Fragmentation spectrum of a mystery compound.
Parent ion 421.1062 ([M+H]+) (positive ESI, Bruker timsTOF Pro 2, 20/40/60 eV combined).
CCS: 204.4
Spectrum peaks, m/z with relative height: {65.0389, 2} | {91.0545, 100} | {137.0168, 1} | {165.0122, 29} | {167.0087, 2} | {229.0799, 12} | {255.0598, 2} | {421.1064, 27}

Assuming [M+H]+, what neutral mass results? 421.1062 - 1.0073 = 420.0989 Da.
258 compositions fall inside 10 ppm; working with C18H15F3N6OS (+2.2 ppm; RDBE 13).
Proposed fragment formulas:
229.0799 C13H13N2S+, loss of C5H3F3N4O
165.0122 C7H5N2OS+, loss of C11H11F3N4
91.0545 C7H7+, loss of C11H9F3N6OS; benzyl/tropylium
Substructure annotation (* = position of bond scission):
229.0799 *c1cc2c(C)nn(Cc3ccccc3)c2s1
165.0122 *C(=O)c1cc2c(C)nn(*)c2s1
91.0545 *Cc1ccccc1
With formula C18H15F3N6OS, the structure that explains the spectrum is Cc1nn(Cc2ccccc2)c2sc(C(=O)NCc3nc(C(F)(F)F)n[nH]3)cc12.
Isomers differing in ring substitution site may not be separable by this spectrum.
